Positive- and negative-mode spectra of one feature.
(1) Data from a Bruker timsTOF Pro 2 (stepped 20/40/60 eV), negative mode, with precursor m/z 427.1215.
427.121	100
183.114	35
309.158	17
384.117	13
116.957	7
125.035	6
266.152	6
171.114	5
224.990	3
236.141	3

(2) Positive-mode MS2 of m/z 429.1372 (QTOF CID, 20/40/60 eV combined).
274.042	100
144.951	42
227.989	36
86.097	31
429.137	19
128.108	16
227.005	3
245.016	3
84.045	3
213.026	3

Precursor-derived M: 428.1288 from 427.1215 as [M-H]-; 428.1299 from 429.1372 as [M+H]+.
- So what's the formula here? C18H25ClN4O4S
- Assign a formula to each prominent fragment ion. from the [M-H]- precursor, 384.117 C17H23ClN3O3S-; 309.158 C14H21N4O4-; 183.114 C9H15N2O2-; 125.035 C5H5N2O2-; 116.957 C4H2ClS-
- Please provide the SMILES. c1c(Cl)csc1C(=O)NCC1(C(N)=O)CN(C(=O)C(NC(C)=O)C(C)(C)C)C1
- Name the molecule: 3-{[(4-chlorothiophen-2-yl)formamido]methyl}-1-[(2R)-2-acetamido-3,3-dimethylbutanoyl]azetidine-3-carboxamide
